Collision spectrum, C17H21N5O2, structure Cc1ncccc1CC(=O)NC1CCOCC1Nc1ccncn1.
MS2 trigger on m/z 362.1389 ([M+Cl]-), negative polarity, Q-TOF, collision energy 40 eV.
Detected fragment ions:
106.064 9
118.042 3
120.058 9
193.108 100
219.088 20
CCS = 184.8
